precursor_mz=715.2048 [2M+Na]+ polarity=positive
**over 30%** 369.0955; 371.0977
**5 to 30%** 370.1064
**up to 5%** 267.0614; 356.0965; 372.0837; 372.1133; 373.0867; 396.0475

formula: C18H19ClN2O3
instrument: Bruker timsTOF Pro 2
collision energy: stepped 20/40/60 eV
ccs: 249.6
